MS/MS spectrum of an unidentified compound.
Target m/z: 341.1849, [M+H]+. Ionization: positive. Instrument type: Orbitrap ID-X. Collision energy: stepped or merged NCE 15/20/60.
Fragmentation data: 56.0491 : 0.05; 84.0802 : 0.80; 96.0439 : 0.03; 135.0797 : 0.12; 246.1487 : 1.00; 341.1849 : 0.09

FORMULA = C20H24N2O3
SMILES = COc1ccc(CC(=O)N2CCCC(Oc3ccncc3)C2)cc1C
